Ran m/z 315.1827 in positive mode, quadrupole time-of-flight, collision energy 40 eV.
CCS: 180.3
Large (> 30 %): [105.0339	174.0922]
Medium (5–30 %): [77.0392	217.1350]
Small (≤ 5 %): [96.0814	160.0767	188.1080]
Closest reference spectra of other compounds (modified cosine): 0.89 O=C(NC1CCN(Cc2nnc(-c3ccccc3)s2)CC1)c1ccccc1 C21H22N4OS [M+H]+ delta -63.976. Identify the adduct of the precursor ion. [M+H]+. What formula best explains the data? C17H22N4O2. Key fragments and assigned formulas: 217.1350 C13H17N2O+, 188.1080 C12H14NO+, 174.0922 C11H12NO+, 105.0339 C7H5O+, 77.0392 C6H5+. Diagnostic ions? 105.0339 = benzoyl; 77.0392 = phenyl. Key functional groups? amide; tertiary amine; benzene ring; piperidine. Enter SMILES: CCc1nnc(CN2CCC(NC(=O)c3ccccc3)CC2)o1. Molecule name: N-{1-[(5-ethyl-1,3,4-oxadiazol-2-yl)methyl]piperidin-4-yl}benzamide.
